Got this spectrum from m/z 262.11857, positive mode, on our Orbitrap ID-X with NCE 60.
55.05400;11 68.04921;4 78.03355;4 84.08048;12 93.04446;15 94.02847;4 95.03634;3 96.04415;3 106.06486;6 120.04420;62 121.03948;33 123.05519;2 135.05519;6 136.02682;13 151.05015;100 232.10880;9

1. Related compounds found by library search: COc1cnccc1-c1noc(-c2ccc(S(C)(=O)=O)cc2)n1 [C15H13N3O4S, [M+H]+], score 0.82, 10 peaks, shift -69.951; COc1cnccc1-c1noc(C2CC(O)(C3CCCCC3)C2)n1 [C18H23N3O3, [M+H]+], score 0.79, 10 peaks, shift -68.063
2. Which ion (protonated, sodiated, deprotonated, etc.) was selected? [M+H]+
3. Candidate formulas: C13H15N3O3 (-0.2 ppm), C11H17F2N3S (+0.6 ppm), C8H16ClN7O (+3.1 ppm), C8H18F3N3OS (-3.7 ppm), C8H15F4N3O2 (+4.8 ppm); 9 CHNOPSFCl formulas within 5 ppm
4. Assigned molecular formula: C13H15N3O3
5. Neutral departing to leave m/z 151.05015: C6H9NO
6. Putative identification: 4-[5-(3-ethyloxetan-3-yl)-1,2,4-oxadiazol-3-yl]-3-methoxypyridine
7. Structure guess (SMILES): CCC1(c2nc(-c3ccncc3OC)no2)COC1
